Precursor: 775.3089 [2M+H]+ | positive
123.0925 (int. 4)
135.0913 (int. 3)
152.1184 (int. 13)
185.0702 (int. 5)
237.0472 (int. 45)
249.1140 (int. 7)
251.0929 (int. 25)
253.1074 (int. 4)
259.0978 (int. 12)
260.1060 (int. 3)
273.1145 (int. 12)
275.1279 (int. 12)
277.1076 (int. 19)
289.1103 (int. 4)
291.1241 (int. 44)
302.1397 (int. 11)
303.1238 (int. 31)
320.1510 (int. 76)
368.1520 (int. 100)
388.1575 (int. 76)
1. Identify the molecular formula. C19H19F2N5O2
2. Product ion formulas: 388.1575 C19H20F2N5O2+; 368.1520 C19H19FN5O2+; 320.1510 C18H18N5O+; 302.1397 C18H16N5+; 291.1241 C17H15N4O+; 237.0472 C11H7F2N2O2+; 152.1184 C8H14N3+
3. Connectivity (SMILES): Cn1cc(C2CCN(C(=O)c3c[nH]nc3-c3cccc(OC(F)F)c3)C2)cn1
4. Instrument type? Bruker timsTOF Pro 2
5. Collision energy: 60 eV
6. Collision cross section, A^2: 263.6
